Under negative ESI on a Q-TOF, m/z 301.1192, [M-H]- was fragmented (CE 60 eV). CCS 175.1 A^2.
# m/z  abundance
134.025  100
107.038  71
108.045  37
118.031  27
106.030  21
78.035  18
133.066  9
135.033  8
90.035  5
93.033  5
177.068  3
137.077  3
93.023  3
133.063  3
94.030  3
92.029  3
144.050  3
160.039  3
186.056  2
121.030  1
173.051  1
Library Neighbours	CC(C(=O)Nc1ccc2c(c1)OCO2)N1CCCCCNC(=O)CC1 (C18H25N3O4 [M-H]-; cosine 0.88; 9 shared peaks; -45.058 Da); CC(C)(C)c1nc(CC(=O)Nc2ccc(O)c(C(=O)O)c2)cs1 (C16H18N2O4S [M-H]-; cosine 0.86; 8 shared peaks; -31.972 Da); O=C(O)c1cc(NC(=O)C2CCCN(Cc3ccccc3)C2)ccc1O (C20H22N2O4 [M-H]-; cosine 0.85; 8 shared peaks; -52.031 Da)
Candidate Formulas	C16H18N2O4 (-0.6 ppm), C8H20ClFN6O3 (-1.5 ppm), C11H18F4N2O3 (+3.7 ppm), C9H15FN8O3 (+4.5 ppm), C19H17F3 (-5.8 ppm); 41 CHNOPSFCl formulas within 10 ppm
Formula	C16H18N2O4
Precursor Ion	C16H17N2O4-
Fragments	135.033 C7H5NO2-; 134.025 C7H4NO2-; 118.031 C7H4NO-; 108.045 C6H6NO-; 107.038 C6H5NO-; 106.030 C6H4NO-; 90.035 C6H4N-; 78.035 C5H4N-
Smiles	C(=O)(Nc1ccc2c(c1)OCO2)C1CCCN1C(=O)C1CC1
Name	N-(1,3-dioxaindan-5-yl)-1-cyclopropanecarbonylpyrrolidine-2-carboxamide
